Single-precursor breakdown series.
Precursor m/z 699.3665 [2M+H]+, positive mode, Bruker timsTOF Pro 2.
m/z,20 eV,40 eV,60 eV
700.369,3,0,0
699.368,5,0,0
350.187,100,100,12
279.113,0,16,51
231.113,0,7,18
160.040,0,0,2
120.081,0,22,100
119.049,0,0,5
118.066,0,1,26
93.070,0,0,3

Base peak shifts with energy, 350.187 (C21H24N3O2+) first, then 120.081 (C8H10N+) at the top of the ramp.
FRAGMENTS: 350.187 C21H24N3O2+; 279.113 C17H15N2O2+; 231.113 C13H15N2O2+; 120.081 C8H10N+; 118.066 C8H8N+
FORMULA: C21H23N3O2
SMILES: O=C(NCc1cccc(C(=O)N2CCCC2)c1)N1Cc2ccccc2C1
NAME: N-{[3-(pyrrolidine-1-carbonyl)phenyl]methyl}-2,3-dihydro-1H-isoindole-2-carboxamide
